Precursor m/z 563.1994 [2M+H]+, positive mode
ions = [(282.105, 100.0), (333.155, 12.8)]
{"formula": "C16H12FN3O", "rdbe": "12", "instrument": "Bruker timsTOF Pro 2", "collision_energy": "20 eV", "ccs": "238.7"}
